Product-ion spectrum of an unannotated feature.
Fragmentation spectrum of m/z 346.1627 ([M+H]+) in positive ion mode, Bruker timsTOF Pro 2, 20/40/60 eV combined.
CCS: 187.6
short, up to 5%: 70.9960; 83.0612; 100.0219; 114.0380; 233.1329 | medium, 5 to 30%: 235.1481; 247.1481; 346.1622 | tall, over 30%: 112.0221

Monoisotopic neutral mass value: 345.1545
What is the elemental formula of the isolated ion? C15H28N3O2S2+
Can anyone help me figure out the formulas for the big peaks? 247.1481 C11H23N2O2S+, 235.1481 C10H23N2O2S+, 112.0221 C5H6NS+
Identify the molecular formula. C15H27N3O2S2
Compound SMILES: Cc1ncc(CN2CCN(S(=O)(=O)CCC(C)(C)C)CC2)s1
